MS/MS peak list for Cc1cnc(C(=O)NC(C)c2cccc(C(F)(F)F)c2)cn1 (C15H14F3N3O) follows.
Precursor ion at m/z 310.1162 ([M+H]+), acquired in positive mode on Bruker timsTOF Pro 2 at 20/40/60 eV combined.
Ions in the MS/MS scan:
(68.050, 6)
(83.061, 2)
(93.045, 8) C5H5N2+
(95.061, 95) C5H7N2+
(121.040, 2) C6H5N2O+
(123.056, 6) C6H7N2O+
(133.045, 6) C9H6F+
(138.067, 22) C6H8N3O+
(153.051, 6) C9H7F2+
(169.070, 4) C9H9F2N+
(188.069, 13) C9H9F3N+
(272.099, 3) C15H12F2N3+
(290.111, 14) C15H14F2N3O+
(310.117, 100) C15H15F3N3O+
Collision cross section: 180.1
